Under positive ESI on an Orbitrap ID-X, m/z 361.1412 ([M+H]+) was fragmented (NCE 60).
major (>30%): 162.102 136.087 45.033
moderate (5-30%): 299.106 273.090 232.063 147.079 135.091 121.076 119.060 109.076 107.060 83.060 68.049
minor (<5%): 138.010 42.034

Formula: C18H21ClN4O2
Smiles: c1(C)c(-c2ccc(Cl)cc2)nn2c(NCCOCCO)cc(C)nc12
